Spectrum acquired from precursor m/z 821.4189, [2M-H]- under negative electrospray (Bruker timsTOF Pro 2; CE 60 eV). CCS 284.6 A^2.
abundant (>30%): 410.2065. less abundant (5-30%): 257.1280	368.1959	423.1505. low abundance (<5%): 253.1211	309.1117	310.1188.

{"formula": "C21H28F3N3O2", "smiles": "CC(=O)N1CCC(C(=O)Nc2cc(C(F)(F)F)ccc2NC2CCCCC2)CC1"}
